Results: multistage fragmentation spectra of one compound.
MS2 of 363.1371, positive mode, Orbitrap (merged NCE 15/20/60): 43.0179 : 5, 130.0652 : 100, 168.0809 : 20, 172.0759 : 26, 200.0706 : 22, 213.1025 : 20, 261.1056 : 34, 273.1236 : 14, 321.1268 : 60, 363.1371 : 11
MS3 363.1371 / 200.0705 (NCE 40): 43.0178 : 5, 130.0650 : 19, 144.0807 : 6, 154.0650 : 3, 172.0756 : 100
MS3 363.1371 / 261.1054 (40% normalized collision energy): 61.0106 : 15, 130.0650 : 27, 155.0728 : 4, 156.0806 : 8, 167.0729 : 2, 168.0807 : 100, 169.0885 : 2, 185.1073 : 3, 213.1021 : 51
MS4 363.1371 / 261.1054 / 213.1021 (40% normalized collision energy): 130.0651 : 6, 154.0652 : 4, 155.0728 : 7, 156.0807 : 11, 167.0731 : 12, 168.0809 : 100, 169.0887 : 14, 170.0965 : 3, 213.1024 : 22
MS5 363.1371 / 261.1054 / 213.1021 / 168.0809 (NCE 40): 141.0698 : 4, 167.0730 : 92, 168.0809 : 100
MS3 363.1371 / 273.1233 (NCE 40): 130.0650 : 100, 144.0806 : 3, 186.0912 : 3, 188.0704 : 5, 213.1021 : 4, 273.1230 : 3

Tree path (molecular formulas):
C18H23N2O4S+, minus C6H13NO2S gives C12H10NO2+
C18H23N2O4S+, minus C4H6O3 gives C14H17N2OS+, minus CH4S gives C13H13N2O+, minus CH3NO gives C12H10N+
C18H23N2O4S+, minus C3H6OS gives C15H17N2O3+
Q: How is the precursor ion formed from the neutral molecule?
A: [M+H]+
Q: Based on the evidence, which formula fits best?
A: C18H22N2O4S
Q: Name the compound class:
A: Carboxylic acids and derivatives / Amino acids, peptides, and analogues
Q: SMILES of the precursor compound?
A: COC(=O)C(CCSC)NC(=O)Cn1cc(C(C)=O)c2ccccc21
